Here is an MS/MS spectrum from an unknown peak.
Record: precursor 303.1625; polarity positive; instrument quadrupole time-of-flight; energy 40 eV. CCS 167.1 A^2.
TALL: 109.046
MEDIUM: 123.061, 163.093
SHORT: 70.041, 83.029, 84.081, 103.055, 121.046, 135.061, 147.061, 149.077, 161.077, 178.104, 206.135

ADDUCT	[M+H]+
FORMULA	C16H19FN4O
GROUPS	amide; benzene ring; aryl fluoride
SMILES	CC(C(=O)NCC1(c2ccc(F)cc2)CCC1)n1cncn1
